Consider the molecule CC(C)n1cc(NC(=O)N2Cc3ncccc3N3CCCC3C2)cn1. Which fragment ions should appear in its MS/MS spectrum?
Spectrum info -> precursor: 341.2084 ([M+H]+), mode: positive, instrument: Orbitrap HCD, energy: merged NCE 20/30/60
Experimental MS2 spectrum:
strong (>30%): 173.1074 [C11H13N2+] 190.1340 [C11H16N3+] 216.1135 [C12H14N3O+]
medium (5-30%): 110.0348 [C4H4N3O+] 119.0603 [C7H7N2+] 121.0760 [C7H9N2+] 152.0819 [C7H10N3O+] 158.0838 [C10H10N2+] 159.0917 [C10H11N2+] 161.1073 [C10H13N2+] 341.2087 [C18H25N6O+]
weak (<5%): 82.0287 110.0599 [C6H8NO+] 145.0760 [C9H9N2+] 147.0917 [C9H11N2+] 171.0918 [C11H11N2+]
